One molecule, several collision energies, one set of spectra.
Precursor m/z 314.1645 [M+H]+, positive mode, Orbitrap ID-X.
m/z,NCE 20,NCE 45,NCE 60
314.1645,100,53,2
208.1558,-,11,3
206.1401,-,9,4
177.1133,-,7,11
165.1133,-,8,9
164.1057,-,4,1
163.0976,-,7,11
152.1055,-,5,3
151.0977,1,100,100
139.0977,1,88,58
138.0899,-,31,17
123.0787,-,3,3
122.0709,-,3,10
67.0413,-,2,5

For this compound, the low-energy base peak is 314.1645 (C13H24N5O2S+) and the high-energy base peak is 151.0977 (C7H11N4+).
formula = C13H23N5O2S
smiles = CCCS(=O)(=O)N1CCN(c2cc(N(C)C)cnn2)CC1
